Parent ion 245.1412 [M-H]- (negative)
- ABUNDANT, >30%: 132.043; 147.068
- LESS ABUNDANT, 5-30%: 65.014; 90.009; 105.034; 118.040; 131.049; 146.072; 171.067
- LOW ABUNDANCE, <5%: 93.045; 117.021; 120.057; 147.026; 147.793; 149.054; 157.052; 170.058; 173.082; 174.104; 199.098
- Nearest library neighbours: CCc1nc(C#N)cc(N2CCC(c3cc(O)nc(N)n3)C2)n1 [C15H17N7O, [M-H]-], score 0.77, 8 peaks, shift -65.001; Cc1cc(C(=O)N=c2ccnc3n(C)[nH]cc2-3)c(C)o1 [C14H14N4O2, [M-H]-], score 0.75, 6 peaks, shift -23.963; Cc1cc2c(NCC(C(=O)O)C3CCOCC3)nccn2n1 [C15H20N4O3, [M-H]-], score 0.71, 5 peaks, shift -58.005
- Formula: C13H18N4O
- Annotated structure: CCc1nc(C#N)cc(NC(C)C2(CO)CC2)n1
- MS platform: Bruker timsTOF Pro 2
- Which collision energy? 60 eV
- CCS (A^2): 172.1
